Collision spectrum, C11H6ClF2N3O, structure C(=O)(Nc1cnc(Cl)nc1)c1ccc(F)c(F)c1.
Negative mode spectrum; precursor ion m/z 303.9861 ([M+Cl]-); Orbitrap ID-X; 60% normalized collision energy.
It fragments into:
41.9981:6 90.0096:5 93.0141:27 113.0204:100 153.9807:6
